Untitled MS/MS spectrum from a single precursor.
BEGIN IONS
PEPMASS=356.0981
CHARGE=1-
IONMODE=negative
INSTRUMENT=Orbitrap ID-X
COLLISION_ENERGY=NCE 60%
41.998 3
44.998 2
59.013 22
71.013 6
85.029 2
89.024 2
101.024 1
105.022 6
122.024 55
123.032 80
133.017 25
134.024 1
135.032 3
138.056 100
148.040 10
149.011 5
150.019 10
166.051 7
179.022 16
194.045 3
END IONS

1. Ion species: [M-H]-
2. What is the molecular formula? C15H19NO9
3. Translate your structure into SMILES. COc1ccc2c(c1)OC(OC1OC(CO)C(O)C(O)C1O)C(=O)N2
4. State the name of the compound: (2S,3R,4S,5S,6R)-2-[[(2R)-3-hydroxy-7-methoxy-2H-1,4-benzoxazin-2-yl]oxy]-6-(hydroxymethyl)oxane-3,4,5-triol
5. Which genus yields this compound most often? Zea
